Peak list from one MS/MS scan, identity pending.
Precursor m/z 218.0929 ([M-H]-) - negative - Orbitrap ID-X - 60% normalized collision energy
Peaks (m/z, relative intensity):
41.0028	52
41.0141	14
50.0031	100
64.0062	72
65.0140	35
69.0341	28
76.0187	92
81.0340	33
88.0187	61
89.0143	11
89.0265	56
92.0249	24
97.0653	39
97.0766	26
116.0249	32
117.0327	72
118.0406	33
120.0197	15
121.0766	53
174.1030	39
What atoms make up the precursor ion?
C11H12N3O2-
In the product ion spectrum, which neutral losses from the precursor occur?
CO2 (carbon dioxide) to 174.1030
Chemical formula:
C11H13N3O2
What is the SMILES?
CCC(C)n1ncc2cc(C(=O)O)cnc21
